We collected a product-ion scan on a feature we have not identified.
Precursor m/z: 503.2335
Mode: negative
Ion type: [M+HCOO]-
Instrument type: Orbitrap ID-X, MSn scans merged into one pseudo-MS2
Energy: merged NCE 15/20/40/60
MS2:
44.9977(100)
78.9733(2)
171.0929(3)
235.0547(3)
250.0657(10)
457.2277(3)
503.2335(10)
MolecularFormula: C24H34N4O3S
Assigned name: N-cycloheptyl-1-[(3,5-dimethyl-1-phenyl-1H-pyrazol-4-yl)sulfonyl]piperidine-4-carboxamide
Connectivity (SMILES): N(C(=O)C1CCN(S(=O)(=O)c2c(C)nn(-c3ccccc3)c2C)CC1)C1CCCCCC1
